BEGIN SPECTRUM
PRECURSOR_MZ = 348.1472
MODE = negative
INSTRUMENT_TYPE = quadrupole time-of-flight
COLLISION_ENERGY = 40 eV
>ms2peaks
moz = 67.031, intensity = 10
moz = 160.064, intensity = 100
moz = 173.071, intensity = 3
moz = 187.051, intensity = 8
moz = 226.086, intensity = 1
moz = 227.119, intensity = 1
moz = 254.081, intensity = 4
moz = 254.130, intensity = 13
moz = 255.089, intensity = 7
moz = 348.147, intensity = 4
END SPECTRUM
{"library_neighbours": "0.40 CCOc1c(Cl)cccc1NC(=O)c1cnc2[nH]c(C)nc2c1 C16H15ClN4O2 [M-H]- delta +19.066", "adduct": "[M-H]-", "candidate_formulas": "C19H19N5O2 (+1.7 ppm), C9H26ClFN7O2P (-3.8 ppm), C13H21F2N5O4 (-4.8 ppm), C12H24N5O5P (+8.5 ppm); 55 CHNOPSFCl formulas within 10 ppm", "formula": "C19H19N5O2", "groups": "amide, lactam, nitrile, benzene ring, pyrazole", "name": "N-(1-{[1-(cyanomethyl)cyclopropyl]methyl}-2-oxo-1,2,3,4-tetrahydroquinolin-6-yl)-1H-pyrazole-4-carboxamide", "smiles": "N#CCC1(CN2C(=O)CCc3cc(NC(=O)c4cn[nH]c4)ccc32)CC1"}
